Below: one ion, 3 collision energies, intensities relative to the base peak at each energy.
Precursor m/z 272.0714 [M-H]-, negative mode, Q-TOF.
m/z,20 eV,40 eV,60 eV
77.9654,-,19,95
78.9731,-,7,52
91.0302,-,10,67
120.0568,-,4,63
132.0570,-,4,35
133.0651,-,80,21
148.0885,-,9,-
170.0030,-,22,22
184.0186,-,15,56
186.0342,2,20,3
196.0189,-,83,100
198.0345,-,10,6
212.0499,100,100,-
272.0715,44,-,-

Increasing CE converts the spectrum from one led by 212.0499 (C8H10N3O2S-) to one led by 196.0189 (C7H6N3O2S-).
{"fragments": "212.0499 C8H10N3O2S-; 196.0189 C7H6N3O2S-; 186.0342 C6H8N3O2S-; 184.0186 C6H6N3O2S-; 170.0030 C5H4N3O2S-; 78.9731 HNO2S-; 77.9654 NO2S-", "formula": "C10H15N3O4S", "smiles": "CN(c1ccc(S(N)(=O)=O)cn1)C1COCC1O"}
